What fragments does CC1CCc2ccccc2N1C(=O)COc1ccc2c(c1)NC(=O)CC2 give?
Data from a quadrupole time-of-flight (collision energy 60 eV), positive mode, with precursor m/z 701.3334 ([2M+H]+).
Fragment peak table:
351.171	46	C21H23N2O3+
204.066	8	C11H10NO3+
188.109	38	C12H14NO+
176.071	39	C10H10NO2+
161.121	2	C11H15N+
160.112	100	C11H14N+
160.077	20	C10H10NO+
148.112	12	C10H14N+
148.077	3	C9H10NO+
147.104	24
146.096	14	C10H12N+
146.059	7	C9H8NO+
132.080	26	C9H10N+
131.086	7	C10H11+
